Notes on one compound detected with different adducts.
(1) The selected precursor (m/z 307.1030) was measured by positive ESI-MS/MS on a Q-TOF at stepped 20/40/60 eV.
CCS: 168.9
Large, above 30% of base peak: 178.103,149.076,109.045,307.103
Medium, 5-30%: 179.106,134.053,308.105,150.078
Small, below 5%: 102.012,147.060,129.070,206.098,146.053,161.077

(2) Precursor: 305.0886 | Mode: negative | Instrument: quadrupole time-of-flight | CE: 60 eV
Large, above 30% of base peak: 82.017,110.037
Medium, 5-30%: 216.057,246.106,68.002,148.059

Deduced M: 306.0957 from 307.1030 as [M+H]+, 306.0959 from 305.0886 as [M-H]-.
Q: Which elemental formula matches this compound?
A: C14H15FN4OS
Q: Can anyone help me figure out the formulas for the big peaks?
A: from the [M+H]+ precursor, 178.103 C11H13FN+; 149.076 C10H10F+; 134.053 C9H7F+; 109.045 C7H6F+; 102.012 C2H4N3S+
Q: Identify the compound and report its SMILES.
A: CC1c2ccc(F)cc2CCN1CC(=O)Nc1nncs1
Q: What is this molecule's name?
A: 2-(6-fluoro-1-methyl-1,2,3,4-tetrahydroisoquinolin-2-yl)-N-(1,3,4-thiadiazol-2-yl)acetamide
